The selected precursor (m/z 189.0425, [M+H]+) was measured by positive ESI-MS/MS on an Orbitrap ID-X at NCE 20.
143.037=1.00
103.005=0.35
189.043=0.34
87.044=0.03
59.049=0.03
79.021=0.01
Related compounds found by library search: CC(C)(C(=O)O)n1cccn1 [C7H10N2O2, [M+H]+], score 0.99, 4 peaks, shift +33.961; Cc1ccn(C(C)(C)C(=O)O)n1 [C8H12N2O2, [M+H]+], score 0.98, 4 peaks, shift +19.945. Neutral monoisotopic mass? 188.0353. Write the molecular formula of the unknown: C7H9ClN2O2. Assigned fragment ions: 143.037 C6H8ClN2+, 103.005 C3H4ClN2+, 87.044 C4H7O2+. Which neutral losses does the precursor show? CH2O2 (formic acid (or H2O + CO)) to 143.037. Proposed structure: O=C(O)C(C)(C)n1cc(Cl)cn1.
